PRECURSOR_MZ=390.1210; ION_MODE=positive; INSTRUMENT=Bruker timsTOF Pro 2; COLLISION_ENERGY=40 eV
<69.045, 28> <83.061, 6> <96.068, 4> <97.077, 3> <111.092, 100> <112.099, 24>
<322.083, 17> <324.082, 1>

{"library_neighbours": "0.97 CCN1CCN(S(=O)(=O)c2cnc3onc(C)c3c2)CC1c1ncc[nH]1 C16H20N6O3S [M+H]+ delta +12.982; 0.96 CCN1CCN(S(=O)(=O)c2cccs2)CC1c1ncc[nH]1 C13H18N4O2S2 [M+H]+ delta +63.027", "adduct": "[M+H]+", "neutral_mass": "389.1133", "candidate_formulas": "C15H18F3N5O2S (+1.0 ppm), C17H24FNO4S2 (+1.7 ppm), C19H20ClF4NO (-8.3 ppm), C11H23N3O10S (+8.5 ppm), C16H24ClN3O4S (-10.0 ppm); 136 CHNOPSFCl formulas within 10 ppm", "formula": "C15H18F3N5O2S", "fragments": "112.099 C6H12N2+, 111.092 C6H11N2+, 69.045 C3H5N2+", "smiles": "CCN1CCN(S(=O)(=O)c2ccc(C(F)(F)F)nc2)CC1c1ncc[nH]1", "name": "1-ethyl-2-(1H-imidazol-2-yl)-4-{[6-(trifluoromethyl)pyridin-3-yl]sulfonyl}piperazine"}
